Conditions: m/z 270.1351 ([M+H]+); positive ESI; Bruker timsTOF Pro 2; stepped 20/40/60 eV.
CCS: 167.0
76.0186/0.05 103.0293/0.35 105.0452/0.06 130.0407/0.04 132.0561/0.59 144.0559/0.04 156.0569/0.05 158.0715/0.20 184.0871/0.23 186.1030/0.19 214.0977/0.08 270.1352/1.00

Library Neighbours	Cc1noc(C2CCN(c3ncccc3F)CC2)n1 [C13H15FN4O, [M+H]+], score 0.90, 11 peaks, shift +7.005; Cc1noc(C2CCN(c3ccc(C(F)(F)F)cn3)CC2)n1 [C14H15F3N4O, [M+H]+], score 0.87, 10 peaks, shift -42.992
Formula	C14H15N5O
Fragments	214.0977 C12H12N3O+; 186.1030 C11H12N3+; 184.0871 C11H10N3+; 158.0715 C9H8N3+; 156.0569 C9H6N3+; 132.0561 C7H6N3+; 105.0452 C6H5N2+; 103.0293 C6H3N2+
Smiles	C1CC(c2nc(C)no2)CCN1c1ccc(C#N)cn1
